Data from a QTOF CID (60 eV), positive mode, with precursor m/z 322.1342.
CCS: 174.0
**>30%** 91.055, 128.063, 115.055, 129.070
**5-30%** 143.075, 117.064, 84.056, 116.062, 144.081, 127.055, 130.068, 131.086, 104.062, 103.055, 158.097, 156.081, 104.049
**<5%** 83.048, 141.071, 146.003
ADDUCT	[M+H]+
FORMULA	C14H19N5O2S
DIAGNOSTIC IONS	91.055 = benzyl/tropylium
SMILES	Cn1cnnc1S(=O)(=O)N1CC(CN)C(c2ccccc2)C1
